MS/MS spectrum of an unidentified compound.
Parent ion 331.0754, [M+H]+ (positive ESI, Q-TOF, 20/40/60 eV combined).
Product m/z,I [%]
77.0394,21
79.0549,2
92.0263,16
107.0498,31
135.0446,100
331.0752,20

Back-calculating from [M+H]+, 331.0754 - 1.0073 yields a neutral mass of 330.0681 Da.
Of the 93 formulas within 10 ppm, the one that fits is C16H14N2O4S (+2.1 ppm, RDBE 11).
Given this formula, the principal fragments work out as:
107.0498 C7H7O+, loss of C9H8N2O3S
92.0263 C6H4O+, loss of C10H11N2O3S
77.0394 C6H5+, loss of C10H10N2O4S; phenyl
The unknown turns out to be 3-(4-methanesulfonylphenyl)-5-(3-methoxyphenyl)-1,2,4-oxadiazole; its formula is C16H14N2O4S and its SMILES is o1nc(-c2ccc(S(C)(=O)=O)cc2)nc1-c1cccc(OC)c1.
